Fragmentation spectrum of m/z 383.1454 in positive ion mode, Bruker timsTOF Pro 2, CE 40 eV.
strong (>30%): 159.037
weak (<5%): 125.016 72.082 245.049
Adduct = [M+H]+
Neutral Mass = 382.1372
Candidate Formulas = C18H26N2O3S2 (-0.9 ppm), C18H21ClF2N4O (+2.4 ppm), C11H23FN8O2S2 (+3.1 ppm), C12H24FN6O3PS (+7.6 ppm), C10H22ClF3N6O4 (+10.0 ppm); 125 CHNOPSFCl formulas within 10 ppm
Formula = C18H21ClF2N4O
Smiles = Cn1ncc(C(=O)NCC(c2ccccc2Cl)N2CCCC2)c1C(F)F
